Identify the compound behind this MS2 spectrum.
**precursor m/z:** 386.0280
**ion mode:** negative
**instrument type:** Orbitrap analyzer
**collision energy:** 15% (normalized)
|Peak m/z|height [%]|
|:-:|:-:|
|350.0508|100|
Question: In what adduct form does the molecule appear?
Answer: [M+Cl]-
Question: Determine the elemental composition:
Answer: C15H18BrN3O2
Question: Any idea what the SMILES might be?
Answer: C(C)Cc1cc(C(=O)NCC(O)c2cccc(Br)c2)n[nH]1
